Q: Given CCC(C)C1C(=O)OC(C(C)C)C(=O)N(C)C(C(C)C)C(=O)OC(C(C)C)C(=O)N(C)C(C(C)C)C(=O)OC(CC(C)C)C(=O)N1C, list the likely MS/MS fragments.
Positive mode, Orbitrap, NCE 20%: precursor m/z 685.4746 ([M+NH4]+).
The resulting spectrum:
+++ (>30%):
196.1333, 210.1491, 228.1598, 668.4478 [C35H62N3O9+]
++ (5-30%):
214.1441
+ (<5%):
441.2963, 459.3067, 541.3484
